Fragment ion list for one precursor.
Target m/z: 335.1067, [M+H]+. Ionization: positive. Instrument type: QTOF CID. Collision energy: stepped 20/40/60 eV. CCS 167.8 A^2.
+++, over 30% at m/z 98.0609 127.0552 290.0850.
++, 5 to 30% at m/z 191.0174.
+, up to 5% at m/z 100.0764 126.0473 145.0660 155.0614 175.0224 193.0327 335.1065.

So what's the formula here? C16H18N2O4S
Output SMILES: O=S(=O)(c1cccc2ccccc12)N1CCOC(C)C1C(N)=O
